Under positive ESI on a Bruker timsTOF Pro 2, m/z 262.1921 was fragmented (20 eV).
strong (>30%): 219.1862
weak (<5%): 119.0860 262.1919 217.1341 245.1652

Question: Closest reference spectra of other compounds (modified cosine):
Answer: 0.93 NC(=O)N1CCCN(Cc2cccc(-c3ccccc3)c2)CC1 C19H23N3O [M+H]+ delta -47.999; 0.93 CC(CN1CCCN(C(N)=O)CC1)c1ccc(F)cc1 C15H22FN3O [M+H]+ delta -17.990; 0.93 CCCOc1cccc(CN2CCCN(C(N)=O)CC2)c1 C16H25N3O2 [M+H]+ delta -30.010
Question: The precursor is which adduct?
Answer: [M+H]+
Question: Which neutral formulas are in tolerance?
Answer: C12H24FN3O2 (-1.7 ppm), C15H23N3O (+2.7 ppm), C13H28NO2P (-3.6 ppm), C14H28ClNO (-4.3 ppm), C8H20FN9 (+8.6 ppm)
Question: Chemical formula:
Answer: C15H23N3O
Question: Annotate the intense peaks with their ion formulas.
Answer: 219.1862 C14H23N2+, 119.0860 C9H11+
Question: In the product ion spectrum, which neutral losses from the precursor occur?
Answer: CHNO (isocyanic acid) to 219.1862
Question: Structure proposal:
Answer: Cc1ccc(CCN2CCCN(C(N)=O)CC2)cc1
Question: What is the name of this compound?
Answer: 4-[2-(4-methylphenyl)ethyl]-1,4-diazepane-1-carboxamide
